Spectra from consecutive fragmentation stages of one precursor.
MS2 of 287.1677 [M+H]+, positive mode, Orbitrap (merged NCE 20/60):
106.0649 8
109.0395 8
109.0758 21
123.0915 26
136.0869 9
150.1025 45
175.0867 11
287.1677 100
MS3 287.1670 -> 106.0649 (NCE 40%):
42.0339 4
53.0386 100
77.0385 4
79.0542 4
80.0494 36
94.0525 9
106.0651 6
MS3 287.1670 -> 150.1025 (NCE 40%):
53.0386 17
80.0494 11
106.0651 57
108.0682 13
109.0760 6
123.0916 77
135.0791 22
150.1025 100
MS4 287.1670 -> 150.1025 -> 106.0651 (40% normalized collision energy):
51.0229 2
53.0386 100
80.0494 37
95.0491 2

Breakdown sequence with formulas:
C13H21F2N4O+ -(C5H9F2NO)-> C8H12N3+ -(CH4N2)-> C7H8N+
What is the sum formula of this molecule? C13H20F2N4O
Best-matching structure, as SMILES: N1(c2cc(CC)ncn2)CCN(CC(F)(F)CO)CC1
